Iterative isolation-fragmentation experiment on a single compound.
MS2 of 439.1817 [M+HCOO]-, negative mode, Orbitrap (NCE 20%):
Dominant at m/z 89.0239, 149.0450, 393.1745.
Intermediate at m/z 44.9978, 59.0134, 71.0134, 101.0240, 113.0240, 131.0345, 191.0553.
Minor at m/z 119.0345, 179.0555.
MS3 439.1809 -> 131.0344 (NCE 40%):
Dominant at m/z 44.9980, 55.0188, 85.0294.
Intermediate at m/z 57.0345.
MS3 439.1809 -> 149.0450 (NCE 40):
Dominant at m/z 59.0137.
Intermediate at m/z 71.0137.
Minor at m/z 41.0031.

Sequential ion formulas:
C18H31O12- -(C13H24O8)-> C5H7O4-
C18H31O12- -(C13H22O7)-> C5H9O5-
1. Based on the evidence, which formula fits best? C17H30O10
2. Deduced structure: CCC=CCCOC1OC(COC2OCC(O)C(O)C2O)C(O)C(O)C1O
3. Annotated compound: (Z)-3-Hexenylvicianoside
